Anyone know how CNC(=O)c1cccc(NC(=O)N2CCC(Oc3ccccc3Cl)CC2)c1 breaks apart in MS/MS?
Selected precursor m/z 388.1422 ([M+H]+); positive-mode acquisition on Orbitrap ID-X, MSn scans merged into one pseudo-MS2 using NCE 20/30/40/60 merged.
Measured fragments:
High (>30%): m/z 84.0806 [C5H10N+]; 146.0236 [C8H4NO2+]; 212.0839 [C11H15ClNO+]
Mid (5-30%): m/z 90.0338 [C6H4N+]; 56.0494 [C3H6N+]; 260.1397 [C14H18N3O2+]; 218.0928 [C11H12N3O2+]; 189.0659 [C10H9N2O2+]; 177.0660 [C9H9N2O2+]; 58.0287 [C2H4NO+]; 55.0541 [C4H7+]; 229.0975 [C13H13N2O2+]
